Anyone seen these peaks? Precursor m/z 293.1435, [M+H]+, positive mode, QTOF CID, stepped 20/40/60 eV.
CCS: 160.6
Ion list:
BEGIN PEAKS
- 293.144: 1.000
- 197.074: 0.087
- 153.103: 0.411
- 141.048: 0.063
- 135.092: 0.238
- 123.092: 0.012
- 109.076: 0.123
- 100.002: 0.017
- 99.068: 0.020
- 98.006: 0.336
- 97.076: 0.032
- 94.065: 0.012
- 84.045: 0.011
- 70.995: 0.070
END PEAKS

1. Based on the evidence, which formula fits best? C14H20N4OS
2. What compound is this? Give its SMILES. C(C1CN(Cc2cscn2)CCO1)n1nc(C)cc1C
